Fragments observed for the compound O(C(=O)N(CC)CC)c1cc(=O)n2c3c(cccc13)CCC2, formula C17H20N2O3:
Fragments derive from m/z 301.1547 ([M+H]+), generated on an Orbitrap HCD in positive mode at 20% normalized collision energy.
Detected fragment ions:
       MZ    height assignment
-----------------------------
   72.044      0.10   C3H6NO+
  100.075      1.00  C5H10NO+
  230.118      0.04
  301.154      0.43 C17H21N2O3+
